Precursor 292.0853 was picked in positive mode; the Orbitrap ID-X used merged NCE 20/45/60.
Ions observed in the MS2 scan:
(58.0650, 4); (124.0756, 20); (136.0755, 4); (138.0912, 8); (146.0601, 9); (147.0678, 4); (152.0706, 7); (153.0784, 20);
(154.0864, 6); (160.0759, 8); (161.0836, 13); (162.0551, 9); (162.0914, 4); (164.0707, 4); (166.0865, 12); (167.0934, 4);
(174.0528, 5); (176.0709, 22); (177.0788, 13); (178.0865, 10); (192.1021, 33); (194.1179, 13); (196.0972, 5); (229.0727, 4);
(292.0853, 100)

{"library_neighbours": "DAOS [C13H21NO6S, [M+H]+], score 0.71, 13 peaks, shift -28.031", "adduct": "[M+H]+", "formula": "C11H17NO6S", "rdbe": "4", "smiles": "COc1cc(NCC(O)CS(=O)(=O)O)cc(OC)c1"}
